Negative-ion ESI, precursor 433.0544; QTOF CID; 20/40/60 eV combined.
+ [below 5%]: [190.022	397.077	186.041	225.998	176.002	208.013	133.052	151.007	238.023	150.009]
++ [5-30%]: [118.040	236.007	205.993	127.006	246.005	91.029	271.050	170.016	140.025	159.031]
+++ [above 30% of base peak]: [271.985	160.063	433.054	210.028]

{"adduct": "[M-H]-", "formula": "C17H10ClF3N8O", "fragments": "271.985 C10H2ClF3N3O-; 210.028 C9H3F3N3-; 160.063 C7H6N5-", "groups": "amide; pyridine; pyrazole; trifluoromethyl; aryl chloride", "smiles": "O=C(Nc1ccc(-n2cncn2)nc1)c1cnn(-c2ncccc2Cl)c1C(F)(F)F"}
